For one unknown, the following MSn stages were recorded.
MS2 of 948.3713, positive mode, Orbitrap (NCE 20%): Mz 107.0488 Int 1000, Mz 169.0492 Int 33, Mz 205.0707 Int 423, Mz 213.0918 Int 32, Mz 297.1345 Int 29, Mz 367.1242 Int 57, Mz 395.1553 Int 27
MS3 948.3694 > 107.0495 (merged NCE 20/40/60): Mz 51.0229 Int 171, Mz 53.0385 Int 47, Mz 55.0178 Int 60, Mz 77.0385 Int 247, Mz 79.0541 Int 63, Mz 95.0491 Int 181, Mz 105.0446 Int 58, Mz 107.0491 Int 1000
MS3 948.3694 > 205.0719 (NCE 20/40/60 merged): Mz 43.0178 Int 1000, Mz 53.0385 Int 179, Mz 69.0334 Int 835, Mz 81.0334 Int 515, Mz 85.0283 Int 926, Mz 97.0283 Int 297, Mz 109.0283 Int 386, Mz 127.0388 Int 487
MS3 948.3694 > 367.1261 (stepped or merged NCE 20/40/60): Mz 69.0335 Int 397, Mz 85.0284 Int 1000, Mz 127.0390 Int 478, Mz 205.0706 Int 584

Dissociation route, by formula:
C42H62NO23+ -(C34H49NO17)-> C8H13O6+
What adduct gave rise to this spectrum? [M+NH4]+
Which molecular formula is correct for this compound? C42H58O23
Annotation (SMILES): CC(=O)OCC1OC(OC(CC(=O)OCc2ccc(OC3OC(CO)C(O)C(O)C3O)cc2)(CC(C)C)C(=O)OCc2ccc(OC3OC(CO)C(O)C(O)C3O)cc2)C(O)C(O)C1O
Can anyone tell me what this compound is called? Gymnoside III
